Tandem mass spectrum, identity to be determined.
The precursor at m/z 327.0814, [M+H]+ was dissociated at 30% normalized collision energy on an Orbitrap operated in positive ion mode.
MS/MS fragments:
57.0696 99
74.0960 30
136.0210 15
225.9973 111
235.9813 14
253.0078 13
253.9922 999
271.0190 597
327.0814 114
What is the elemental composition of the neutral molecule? C13H19BrN4O
Please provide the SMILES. N1(c2ncc(Br)cn2)CCC(C(=O)NC(C)(C)C)C1
